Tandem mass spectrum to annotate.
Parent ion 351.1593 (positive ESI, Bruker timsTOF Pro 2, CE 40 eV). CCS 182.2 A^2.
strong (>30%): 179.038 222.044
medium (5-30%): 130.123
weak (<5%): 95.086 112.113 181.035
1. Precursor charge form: [M+H]+
2. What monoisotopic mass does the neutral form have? 350.1510
3. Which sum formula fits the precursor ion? C17H24ClN4O2+
4. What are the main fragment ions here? 222.044 C10H9ClN3O+, 179.038 C9H8ClN2+, 130.123 C7H16NO+, 112.113 C7H14N+
5. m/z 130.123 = C7H16NO+
6. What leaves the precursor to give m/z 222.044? C7H15NO
7. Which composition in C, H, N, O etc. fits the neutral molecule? C17H23ClN4O2
8. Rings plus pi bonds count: 8
9. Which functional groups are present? alcohol, urea, benzene ring, piperidine, imidazole, aryl chloride
10. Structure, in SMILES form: Cn1c(CNC(=O)N2CCCC(C)(CO)C2)nc2cccc(Cl)c21
